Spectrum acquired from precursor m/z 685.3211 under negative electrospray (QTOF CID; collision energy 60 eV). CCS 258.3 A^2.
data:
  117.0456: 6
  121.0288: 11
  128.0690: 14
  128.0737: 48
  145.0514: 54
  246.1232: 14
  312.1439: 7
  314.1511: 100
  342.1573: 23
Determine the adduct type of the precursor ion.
[2M-H]-
Neutral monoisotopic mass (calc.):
343.1644
Molecular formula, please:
C17H21N5O3
Known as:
3-methyl-1-[4-(5-phenyl-2H-1,2,3,4-tetrazol-2-yl)butanoyl]pyrrolidine-3-carboxylic acid
Proposed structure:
CC1(C(=O)O)CCN(C(=O)CCCn2nnc(-c3ccccc3)n2)C1
